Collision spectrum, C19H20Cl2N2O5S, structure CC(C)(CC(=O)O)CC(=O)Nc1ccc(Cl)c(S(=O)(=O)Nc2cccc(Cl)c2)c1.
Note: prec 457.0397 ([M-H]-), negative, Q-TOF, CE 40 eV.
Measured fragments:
97.0665 (7, C6H9O-), 179.0618 (21), 214.0307 (5), 215.0388 (82), 223.0781 (25), 279.0011 (89), 314.9774 (100, C12H9Cl2N2O2S-), 340.9531 (7), 349.0881 (12), 413.0523 (65, C18H19Cl2N2O3S-), 439.0296 (5, C19H17Cl2N2O4S-), 457.0379 (6, C19H19Cl2N2O5S-)
CCS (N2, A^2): 195.2
